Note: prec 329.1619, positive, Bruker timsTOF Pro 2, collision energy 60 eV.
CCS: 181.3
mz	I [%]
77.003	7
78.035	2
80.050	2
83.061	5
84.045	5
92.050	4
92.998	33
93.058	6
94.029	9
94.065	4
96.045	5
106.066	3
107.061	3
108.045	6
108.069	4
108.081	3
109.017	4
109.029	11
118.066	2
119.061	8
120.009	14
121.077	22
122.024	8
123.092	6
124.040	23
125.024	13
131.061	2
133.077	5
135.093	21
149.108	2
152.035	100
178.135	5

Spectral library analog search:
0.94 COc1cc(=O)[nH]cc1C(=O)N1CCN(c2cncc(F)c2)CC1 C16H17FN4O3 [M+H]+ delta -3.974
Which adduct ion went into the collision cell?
[M+H]+
Formula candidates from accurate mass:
C13H28O7S (-2.9 ppm), C17H20N4O3 (+3.3 ppm), C14H30ClO4P (-7.3 ppm), C22H20N2O (-9.0 ppm); 43 CHNOPSFCl formulas within 10 ppm
From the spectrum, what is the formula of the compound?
C17H20N4O3
Formula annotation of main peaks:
152.035 C7H6NO3+, 135.093 C8H11N2+, 124.040 C6H6NO2+, 121.077 C7H9N2+, 92.998 C5HO2+
RDBE:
10
In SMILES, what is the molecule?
COc1cc(=O)[nH]cc1C(=O)N1CCN(c2cnccc2C)CC1
